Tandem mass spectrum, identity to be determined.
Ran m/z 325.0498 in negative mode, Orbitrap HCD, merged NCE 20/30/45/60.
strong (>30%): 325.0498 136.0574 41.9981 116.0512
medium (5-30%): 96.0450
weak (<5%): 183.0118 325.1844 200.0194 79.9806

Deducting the [M-H]- adduct from the precursor gives 325.0498 + 1.0073 = 326.0571 Da.
Accurate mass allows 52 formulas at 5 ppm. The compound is C11H16F2N2O3S2 (+0.1 ppm, 4 rings plus double bonds).
With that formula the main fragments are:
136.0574 C5H8F2NO-, loss of C6H7NO2S2
116.0512 C5H7FNO-, loss of C6H8FNO2S2
96.0450 C5H6NO-, loss of C6H9F2NO2S2
41.9981 CNO-, loss of C10H15F2NO2S2; cyanate
Confirmed: Cc1ncsc1CCS(=O)(=O)NC(=O)C(C)C(C)(F)F (C11H16F2N2O3S2).
